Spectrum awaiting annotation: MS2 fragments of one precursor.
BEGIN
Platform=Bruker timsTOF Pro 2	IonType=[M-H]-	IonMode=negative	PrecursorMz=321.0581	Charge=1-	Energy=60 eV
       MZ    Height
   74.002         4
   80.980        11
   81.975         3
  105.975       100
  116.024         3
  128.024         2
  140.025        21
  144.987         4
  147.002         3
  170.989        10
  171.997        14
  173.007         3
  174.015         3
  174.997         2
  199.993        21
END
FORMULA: C14H15ClN4OS
RDBE: 9
SMILES: c1nc(-c2ccc(Cl)s2)ncc1NC(=O)N1CCCCC1
